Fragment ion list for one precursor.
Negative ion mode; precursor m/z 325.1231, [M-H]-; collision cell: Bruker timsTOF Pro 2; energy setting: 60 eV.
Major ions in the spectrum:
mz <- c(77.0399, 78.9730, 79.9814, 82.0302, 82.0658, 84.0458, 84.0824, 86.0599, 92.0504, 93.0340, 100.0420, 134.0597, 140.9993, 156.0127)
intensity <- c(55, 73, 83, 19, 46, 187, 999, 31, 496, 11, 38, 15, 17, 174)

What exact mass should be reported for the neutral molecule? 326.1300. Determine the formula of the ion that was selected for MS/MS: C15H21N2O4S-. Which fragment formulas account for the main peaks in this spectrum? 156.0127 C6H6NO2S-; 92.0504 C6H6N-; 84.0824 C5H10N-; 84.0458 C4H6NO-; 82.0658 C5H8N-; 79.9814 H2NO2S-; 78.9730 HNO2S-; 77.0399 C6H5-. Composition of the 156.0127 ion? C6H6NO2S-. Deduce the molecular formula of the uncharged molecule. C15H22N2O4S. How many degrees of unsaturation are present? 6. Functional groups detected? amide, sulfonamide, benzene ring. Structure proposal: N1(C(=O)CCNS(=O)(=O)c2ccccc2)CCOCCC1C.
